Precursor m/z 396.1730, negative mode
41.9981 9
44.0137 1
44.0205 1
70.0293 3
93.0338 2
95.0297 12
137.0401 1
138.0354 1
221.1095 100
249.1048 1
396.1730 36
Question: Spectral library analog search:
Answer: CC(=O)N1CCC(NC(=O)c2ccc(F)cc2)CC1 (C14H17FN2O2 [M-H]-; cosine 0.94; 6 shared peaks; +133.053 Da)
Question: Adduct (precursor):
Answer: [M-H]-
Question: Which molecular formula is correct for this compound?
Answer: C22H24FN3O3
Question: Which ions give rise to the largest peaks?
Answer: 221.1095 C12H14FN2O-, 95.0297 C6H4F-, 41.9981 CNO-
Question: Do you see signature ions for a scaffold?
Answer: 41.9981 = cyanate
Question: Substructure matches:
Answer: amide, secondary amine, benzene ring, piperidine, aryl fluoride
Question: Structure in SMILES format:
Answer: O=C(NC1CCN(C(=O)C2NCCOc3ccccc32)CC1)c1ccc(F)cc1
Question: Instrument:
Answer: Orbitrap ID-X
Question: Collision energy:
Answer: stepped or merged NCE 20/30/60
